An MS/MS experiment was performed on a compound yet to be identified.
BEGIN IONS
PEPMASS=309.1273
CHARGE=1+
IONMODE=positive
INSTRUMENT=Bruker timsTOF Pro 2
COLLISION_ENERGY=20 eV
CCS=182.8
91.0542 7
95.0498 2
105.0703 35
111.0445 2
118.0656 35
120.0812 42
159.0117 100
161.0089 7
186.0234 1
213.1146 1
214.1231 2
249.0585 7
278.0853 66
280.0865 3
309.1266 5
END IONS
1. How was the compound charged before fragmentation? [M+H]+
2. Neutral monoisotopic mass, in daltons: 308.1195
3. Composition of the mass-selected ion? C15H21N2O3S+
4. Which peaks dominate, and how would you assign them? 278.0853 C14H16NO3S+, 159.0117 C6H7O3S+, 120.0812 C8H10N+, 118.0656 C8H8N+, 105.0703 C8H9+
5. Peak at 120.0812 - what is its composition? C8H10N+
6. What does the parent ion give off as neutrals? CH5N (methylamine) to 278.0853
7. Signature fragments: 91.0542 = benzyl/tropylium
8. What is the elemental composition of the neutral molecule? C15H20N2O3S
9. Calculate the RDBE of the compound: 7
10. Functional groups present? secondary amine; sulfonamide; benzene ring; furan
11. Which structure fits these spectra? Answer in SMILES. CNCc1ccc(CNS(=O)(=O)c2cc(C)oc2C)cc1
